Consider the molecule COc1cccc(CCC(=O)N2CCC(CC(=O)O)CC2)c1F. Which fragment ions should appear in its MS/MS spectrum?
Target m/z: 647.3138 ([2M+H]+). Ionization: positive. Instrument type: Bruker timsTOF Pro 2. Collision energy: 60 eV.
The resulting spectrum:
Peak	Ion m/z	norm. int. %	assignment
1	144.1031	100	C7H14NO2+
2	126.0920	25	C7H12NO+
3	153.0715	22	C9H10FO+
4	170.0804	4	C8H12NO3+
5	82.0650	3	C5H8N+
